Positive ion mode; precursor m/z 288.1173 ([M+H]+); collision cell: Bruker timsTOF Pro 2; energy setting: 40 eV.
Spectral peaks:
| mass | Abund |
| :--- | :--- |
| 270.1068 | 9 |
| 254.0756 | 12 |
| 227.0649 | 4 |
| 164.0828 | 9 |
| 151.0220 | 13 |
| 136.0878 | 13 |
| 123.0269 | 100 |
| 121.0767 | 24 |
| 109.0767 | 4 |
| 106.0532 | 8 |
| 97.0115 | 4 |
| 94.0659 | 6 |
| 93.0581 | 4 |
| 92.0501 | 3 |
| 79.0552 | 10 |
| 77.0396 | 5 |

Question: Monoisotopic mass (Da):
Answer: 287.1092
Question: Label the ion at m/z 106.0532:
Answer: C6H6N2+
Question: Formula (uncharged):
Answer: C15H17N3OS
Question: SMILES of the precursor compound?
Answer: c1cc(NC(=O)c2sccc2C2CC2)ncc1N(C)C
